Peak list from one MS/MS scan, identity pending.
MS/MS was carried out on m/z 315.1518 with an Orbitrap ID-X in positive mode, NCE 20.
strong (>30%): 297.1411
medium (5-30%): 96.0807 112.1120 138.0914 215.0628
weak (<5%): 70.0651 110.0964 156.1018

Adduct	[M+H]+
Formula	C15H20F2N2O3
Rdbe	6
Groups	alcohol, methoxy, urea, benzene ring, piperidine, aryl fluoride
Smiles	O=C(Nc1cc(F)c(F)cc1OC)N1CCC(O)(CC)CC1
